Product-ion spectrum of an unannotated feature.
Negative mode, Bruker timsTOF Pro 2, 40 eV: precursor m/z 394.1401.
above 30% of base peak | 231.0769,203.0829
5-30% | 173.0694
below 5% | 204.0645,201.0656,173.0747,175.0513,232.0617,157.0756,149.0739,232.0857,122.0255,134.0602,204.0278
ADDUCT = [M-H]-
NEUTRAL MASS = 395.1481
PRECURSOR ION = C21H20N3O5-
FRAGMENTS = 231.0769 C12H11N2O3-, 203.0829 C11H11N2O2-, 201.0656 C11H9N2O2-
FORMULA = C21H21N3O5
RDBE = 13
GROUPS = amide; lactam; benzene ring; pyridine
SMILES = O=C(Nc1cnc2c(c1)COCC2)C1CC(=O)N(c2ccc3c(c2)OCCO3)C1
